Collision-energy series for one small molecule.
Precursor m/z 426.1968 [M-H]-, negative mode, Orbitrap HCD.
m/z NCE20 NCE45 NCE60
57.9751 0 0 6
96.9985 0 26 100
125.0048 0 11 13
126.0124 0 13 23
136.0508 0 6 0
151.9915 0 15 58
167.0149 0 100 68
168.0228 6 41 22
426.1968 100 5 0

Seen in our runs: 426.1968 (C22H28N5O2S-) tops the low-energy scan, 96.9985 (C4H3NS-) tops the high-energy scan.
FORMULA	C22H29N5O2S
SMILES	CC(=O)Nc1ccc(SCCCC(=O)N2CCN(CCc3ccccc3)CC2)nn1
